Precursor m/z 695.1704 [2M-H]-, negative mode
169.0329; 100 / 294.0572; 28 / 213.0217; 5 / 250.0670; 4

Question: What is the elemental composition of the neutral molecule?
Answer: C15H16N4O4S
Question: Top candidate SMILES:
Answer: CCc1ccc(S(=O)(=O)Nc2ccn(CCC#N)n2)cc1C(=O)O
Question: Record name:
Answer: 5-{[1-(2-cyanoethyl)-1H-pyrazol-3-yl]sulfamoyl}-2-ethylbenzoic acid
Question: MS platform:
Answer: Bruker timsTOF Pro 2
Question: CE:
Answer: 60 eV
Question: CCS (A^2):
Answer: 241.7
